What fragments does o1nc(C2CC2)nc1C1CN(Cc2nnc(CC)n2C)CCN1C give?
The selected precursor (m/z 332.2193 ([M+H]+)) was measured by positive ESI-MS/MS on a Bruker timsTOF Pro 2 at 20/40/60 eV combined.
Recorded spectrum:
(111.0925 100) <C6H11N2+>|(222.1717 85) <C11H20N5+>|(221.1404 21) <C11H17N4O+>|(332.2204 15) <C16H26N7O+>|(82.0660 6) <C5H8N+>|(154.0980 6) <C7H12N3O+>|(83.0627 6)|(97.0768 6) <C5H9N2+>.
